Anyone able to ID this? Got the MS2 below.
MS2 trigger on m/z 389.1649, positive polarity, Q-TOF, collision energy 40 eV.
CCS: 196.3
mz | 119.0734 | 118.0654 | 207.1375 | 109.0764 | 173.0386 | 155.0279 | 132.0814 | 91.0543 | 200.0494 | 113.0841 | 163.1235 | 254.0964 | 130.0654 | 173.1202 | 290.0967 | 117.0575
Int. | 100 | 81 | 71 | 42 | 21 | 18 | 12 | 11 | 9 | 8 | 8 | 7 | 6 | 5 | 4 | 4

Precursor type [M+H]+; M(neutral) = 389.1649 - 1.0073 = 388.1576 Da.
112 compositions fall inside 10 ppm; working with C19H24N4O3S (+1.8 ppm; RDBE 10).
Explained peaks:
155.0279 C6H7N2OS+, loss of C13H18N2O2
119.0734 C8H9N+, loss of C11H16N3O3S
118.0654 C8H8N+, loss of C11H17N3O3S
109.0764 C6H9N2+, loss of C13H16N2O3S
91.0543 C7H7+, loss of C12H18N4O3S; benzyl/tropylium
So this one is N-(cyclopropylmethyl)-2-[4-(2,3-dihydro-1H-indole-1-sulfonyl)-3,5-dimethyl-1H-pyrazol-1-yl]acetamide, C19H24N4O3S, with SMILES Cc1nn(CC(=O)NCC2CC2)c(C)c1S(=O)(=O)N1CCc2ccccc21.
